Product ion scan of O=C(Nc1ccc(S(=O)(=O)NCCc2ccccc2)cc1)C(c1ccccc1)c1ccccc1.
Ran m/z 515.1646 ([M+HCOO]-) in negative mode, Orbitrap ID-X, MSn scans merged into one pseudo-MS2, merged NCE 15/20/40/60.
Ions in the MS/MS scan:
167.086	100
301.065	96	C15H13N2O3S-
469.158	24	C28H25N2O3S-
197.002	12	C7H5N2O3S-
181.991	12	C7H4NO3S-
165.071	11	C13H9-
92.051	5	C6H6N-
91.055	3	C7H7-
118.030	2	C7H4NO-
133.041	2
